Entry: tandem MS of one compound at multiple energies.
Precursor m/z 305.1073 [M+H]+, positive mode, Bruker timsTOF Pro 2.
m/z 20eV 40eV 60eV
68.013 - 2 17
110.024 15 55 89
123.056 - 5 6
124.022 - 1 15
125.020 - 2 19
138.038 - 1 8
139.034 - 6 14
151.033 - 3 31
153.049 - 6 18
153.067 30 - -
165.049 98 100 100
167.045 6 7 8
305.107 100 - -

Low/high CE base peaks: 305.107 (C14H17N4O2S+) / 165.049 (C8H9N2S+).
FRAGMENTS: 165.049 C8H9N2S+; 153.067 C7H9N2O2+; 153.049 C7H9N2S+; 151.033 C7H7N2S+; 139.034 C6H7N2S+; 110.024 C5H4NO2+; 68.013 C3H2NO+
FORMULA: C14H16N4O2S
NAME: N-({2,6-dimethylimidazo[2,1-b][1,3]thiazol-5-yl}methyl)-N,5-dimethyl-1,3-oxazole-4-carboxamide
SMILES: Cc1cn2c(CN(C)C(=O)c3ncoc3C)c(C)nc2s1
